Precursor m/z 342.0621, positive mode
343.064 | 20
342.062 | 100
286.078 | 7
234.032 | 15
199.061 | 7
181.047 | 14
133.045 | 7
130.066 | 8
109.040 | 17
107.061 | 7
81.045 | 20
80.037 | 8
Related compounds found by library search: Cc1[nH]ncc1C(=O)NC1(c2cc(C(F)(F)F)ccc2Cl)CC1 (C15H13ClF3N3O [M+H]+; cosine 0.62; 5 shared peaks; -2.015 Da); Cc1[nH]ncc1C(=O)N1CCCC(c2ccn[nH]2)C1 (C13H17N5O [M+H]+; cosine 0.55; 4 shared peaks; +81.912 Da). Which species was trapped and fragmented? [M+H]+. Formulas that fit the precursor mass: C10H17ClFN5OS2 (+0.3 ppm), C15H11ClF3N3O (+1.6 ppm), C15H14ClF2N3S (-4.9 ppm), C11H18ClFN3O2PS (+5.4 ppm), C16H6F3N5O (+7.0 ppm); 96 CHNOPSFCl formulas within 10 ppm. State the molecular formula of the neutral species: C15H11ClF3N3O. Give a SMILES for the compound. c1(C2(NC(=O)c3ccnnc3)CC2)cc(C(F)(F)F)ccc1Cl. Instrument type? Bruker timsTOF Pro 2. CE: 20/40/60 eV combined. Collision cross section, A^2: 180.5.
